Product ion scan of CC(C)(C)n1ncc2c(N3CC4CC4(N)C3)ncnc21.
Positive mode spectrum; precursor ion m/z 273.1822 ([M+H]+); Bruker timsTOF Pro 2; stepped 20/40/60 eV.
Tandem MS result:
Mass & rel. int. & annotation \\
67.042 & 0.12 & C4H5N+ \\
80.050 & 0.08 & C5H6N+ \\
82.065 & 0.37 & C5H8N+ \\
119.035 & 0.12 & C5H3N4+ \\
136.062 & 0.45 &  \\
149.070 & 0.06 & C6H7N5+ \\
160.063 & 0.12 & C7H6N5+ \\
190.110 & 0.05 & C9H12N5+ \\
192.125 & 0.04 & C9H14N5+ \\
200.094 & 0.27 & C10H10N5+ \\
217.121 & 1.00 & C10H13N6+ \\
273.183 & 0.68 & C14H21N6+ \\
Collision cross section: 166.2
